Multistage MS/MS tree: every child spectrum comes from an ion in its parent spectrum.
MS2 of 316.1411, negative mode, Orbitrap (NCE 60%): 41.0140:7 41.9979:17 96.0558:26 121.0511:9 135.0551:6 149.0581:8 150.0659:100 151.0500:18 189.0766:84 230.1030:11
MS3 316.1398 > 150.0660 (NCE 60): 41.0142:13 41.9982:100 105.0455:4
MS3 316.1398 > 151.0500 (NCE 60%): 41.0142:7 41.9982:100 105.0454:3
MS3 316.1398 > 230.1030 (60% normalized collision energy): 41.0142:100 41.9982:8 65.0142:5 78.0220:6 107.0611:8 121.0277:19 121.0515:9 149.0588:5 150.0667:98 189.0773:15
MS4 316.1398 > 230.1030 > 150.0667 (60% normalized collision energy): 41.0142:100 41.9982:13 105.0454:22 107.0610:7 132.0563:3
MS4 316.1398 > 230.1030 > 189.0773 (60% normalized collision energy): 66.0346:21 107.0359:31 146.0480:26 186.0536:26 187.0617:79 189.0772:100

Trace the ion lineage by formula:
C15H18N5O3- -(C4H6O2)-> C11H12N5O- -(C4H4N2)-> C7H8N3O-
C15H18N5O3- -(C4H6O2)-> C11H12N5O- -(C2H3N)-> C9H9N4O-
Adduct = [M-H]-
Formula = C15H19N5O3
Smiles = CCOCC(=O)Nc1cc(C)nn1-c1nc(=O)c2c([nH]1)CCC2
Name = 2-ethoxy-N-(3-methyl-1-(4-oxo-4,5,6,7-tetrahydro-3H-cyclopenta(d)pyrimidin-2-yl)-1H-pyrazol-5-yl)acetamide
